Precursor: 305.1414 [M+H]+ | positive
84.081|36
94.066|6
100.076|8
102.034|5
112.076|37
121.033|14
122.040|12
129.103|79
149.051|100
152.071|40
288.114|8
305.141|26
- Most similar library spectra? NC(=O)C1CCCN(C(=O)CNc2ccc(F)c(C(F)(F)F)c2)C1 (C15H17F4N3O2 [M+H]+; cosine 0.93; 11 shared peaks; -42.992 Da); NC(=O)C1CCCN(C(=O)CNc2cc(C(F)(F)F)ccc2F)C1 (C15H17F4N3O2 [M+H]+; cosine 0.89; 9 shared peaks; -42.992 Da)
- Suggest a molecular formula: C15H17FN4O2
- Which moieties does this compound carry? amide, aniline nitrogen, nitrile, benzene ring, piperidine, aryl fluoride
- Canonical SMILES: N#Cc1cc(NCC(=O)N2CCCC(C(N)=O)C2)ccc1F
- Which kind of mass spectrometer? Bruker timsTOF Pro 2
- Which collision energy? stepped 20/40/60 eV
- Collision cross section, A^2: 171.6
